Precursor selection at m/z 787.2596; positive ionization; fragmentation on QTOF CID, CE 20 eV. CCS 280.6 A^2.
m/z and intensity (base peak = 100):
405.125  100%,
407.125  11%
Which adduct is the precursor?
[2M+Na]+
Which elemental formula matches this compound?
C21H22N2O3S
Precursor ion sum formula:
C42H44N4NaO6S2+
